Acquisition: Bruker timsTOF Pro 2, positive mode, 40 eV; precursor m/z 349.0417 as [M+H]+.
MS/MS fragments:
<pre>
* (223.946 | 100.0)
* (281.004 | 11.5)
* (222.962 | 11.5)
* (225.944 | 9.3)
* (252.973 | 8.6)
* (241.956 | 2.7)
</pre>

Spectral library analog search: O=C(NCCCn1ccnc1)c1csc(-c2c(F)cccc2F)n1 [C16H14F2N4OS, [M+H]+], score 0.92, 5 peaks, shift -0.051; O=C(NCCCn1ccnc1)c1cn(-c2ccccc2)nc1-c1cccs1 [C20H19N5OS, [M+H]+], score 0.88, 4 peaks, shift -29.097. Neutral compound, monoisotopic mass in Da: 348.0334. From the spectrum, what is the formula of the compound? C13H13BrN6O. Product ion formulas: 281.004 C10H10BrN4O+, 252.973 C8H6BrN4O+, 223.946 C7H3BrN3O+, 222.962 C7H4BrN4+. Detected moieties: amide; imidazole; pyrazole; pyrimidine; aryl bromide. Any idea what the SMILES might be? O=C(NCCCn1ccnc1)c1cc2ncc(Br)cn2n1.
